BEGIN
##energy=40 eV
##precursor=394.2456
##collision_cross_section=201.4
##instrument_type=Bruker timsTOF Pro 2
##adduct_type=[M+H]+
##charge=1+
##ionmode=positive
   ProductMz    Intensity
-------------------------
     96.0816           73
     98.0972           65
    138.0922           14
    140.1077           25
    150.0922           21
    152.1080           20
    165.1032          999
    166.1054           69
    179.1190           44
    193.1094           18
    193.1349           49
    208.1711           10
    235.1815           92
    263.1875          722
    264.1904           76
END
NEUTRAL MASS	393.2376
CANDIDATE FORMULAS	C20H27N9 (-1.6 ppm), C19H31N5O4 (+1.8 ppm), C22H30F3N3 (-2.2 ppm), C16H35N5O4S (-6.7 ppm); 33 CHNOPSFCl formulas within 10 ppm
FORMULA	C19H31N5O4
FRAGMENTS	263.1875 C14H23N4O+; 165.1032 C9H13N2O+; 96.0816 C6H10N+
RDBE	7
GROUPS	amide; carbamate; piperidine; morpholine
SMILES	CC(C)CCn1cc(C(=O)N2CCCCC2COC(=O)N2CCOCC2)nn1
